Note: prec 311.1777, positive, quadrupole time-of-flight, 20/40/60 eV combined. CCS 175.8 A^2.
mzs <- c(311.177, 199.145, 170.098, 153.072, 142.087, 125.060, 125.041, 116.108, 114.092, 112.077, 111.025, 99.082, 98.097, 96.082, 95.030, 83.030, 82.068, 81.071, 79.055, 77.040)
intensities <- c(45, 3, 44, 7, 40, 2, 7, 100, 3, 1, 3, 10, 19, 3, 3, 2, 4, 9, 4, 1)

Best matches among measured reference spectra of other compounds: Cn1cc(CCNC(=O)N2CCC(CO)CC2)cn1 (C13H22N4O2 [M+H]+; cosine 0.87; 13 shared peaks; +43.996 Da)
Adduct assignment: [M+H]+
Provide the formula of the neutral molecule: C16H23FN2O3
Annotated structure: c1cc(OCC(C)NC(=O)N2CCC(C)C2CO)ccc1F
